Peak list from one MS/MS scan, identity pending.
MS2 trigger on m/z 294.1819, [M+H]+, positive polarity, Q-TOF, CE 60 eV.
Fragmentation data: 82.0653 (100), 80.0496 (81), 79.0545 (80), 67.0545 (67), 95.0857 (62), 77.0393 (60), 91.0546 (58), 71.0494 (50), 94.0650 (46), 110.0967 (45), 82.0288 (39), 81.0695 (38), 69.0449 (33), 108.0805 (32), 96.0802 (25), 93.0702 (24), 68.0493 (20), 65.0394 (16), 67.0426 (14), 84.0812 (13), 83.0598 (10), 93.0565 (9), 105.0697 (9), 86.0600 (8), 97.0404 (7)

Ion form [M+H]+; neutral M computed as 294.1819 - 1.0073 = 293.1746.
Considering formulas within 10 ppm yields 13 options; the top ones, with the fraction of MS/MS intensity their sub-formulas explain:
C15H23N3O3 +2.3 ppm, 100%
C13H20FN7 -6.1 ppm, 94%
C8H20FN9O2 +7.6 ppm, 93%
Discriminating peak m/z 97.0404: C15H23N3O3 explains as C4H5N2O+; C13H20FN7 has no candidate.
Top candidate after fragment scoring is C15H23N3O3 at +2.3 ppm with RDBE 6.
Assign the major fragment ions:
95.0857 C7H11+, loss of C8H13N3O3
94.0650 C6H8N+, loss of C9H16N2O3
91.0546 C7H7+, loss of C8H17N3O3
82.0653 C5H8N+, loss of C10H16N2O3
80.0496 C5H6N+, loss of C10H18N2O3
79.0545 C6H7+, loss of C9H17N3O3
77.0393 C6H5+, loss of C9H19N3O3
71.0494 C4H7O+, loss of C11H17N3O2
67.0545 C5H7+, loss of C10H17N3O3
Substructure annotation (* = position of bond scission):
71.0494 *OC1(*)CCC1
67.0545 *CC1(*)CCC1
Record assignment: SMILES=Cc1noc(COC2CN(C3CCOC4(CCC4)C3)C2)n1; formula=C15H23N3O3
Stereochemical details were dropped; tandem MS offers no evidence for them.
